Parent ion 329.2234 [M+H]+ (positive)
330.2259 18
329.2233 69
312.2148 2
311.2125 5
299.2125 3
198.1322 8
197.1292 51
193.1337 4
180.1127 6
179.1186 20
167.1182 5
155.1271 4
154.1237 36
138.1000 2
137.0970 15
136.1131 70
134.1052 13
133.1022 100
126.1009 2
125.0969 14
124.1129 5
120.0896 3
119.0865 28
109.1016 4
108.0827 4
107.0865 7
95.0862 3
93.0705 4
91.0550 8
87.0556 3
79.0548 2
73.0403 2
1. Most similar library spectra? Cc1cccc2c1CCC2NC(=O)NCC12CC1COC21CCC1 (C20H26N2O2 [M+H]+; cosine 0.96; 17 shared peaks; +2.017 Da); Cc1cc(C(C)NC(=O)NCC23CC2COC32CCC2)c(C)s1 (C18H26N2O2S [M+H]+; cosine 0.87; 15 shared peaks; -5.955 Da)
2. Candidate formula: C20H28N2O2
3. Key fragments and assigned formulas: 197.1292 C10H17N2O2+; 179.1186 C10H15N2O+; 154.1237 C9H16NO+; 137.0970 C9H13O+; 136.1131 C9H14N+; 133.1022 C10H13+; 125.0969 C8H13O+; 119.0865 C9H11+
4. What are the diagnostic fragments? 91.0550 = benzyl/tropylium
5. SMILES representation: C(=O)(NCC12CC1COC21CCC1)NC(C)c1cccc(C)c1C
6. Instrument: Bruker timsTOF Pro 2
7. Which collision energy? 20 eV
8. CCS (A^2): 180.7
